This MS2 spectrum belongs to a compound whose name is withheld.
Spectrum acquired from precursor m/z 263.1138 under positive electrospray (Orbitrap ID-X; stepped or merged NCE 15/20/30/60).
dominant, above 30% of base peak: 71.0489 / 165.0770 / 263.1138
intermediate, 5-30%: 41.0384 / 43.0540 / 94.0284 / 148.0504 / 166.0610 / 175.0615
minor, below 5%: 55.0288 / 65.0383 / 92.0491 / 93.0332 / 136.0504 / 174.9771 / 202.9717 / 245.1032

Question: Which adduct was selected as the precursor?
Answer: [M+H]+
Question: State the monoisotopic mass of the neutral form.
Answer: 262.1066
Question: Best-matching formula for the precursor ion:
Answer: C12H15N4O3+
Question: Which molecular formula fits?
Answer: C12H14N4O3
Question: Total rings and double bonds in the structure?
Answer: 8
Question: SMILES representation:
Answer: O=C(NCc1nc(-c2ccco2)n[nH]1)C1CCCO1
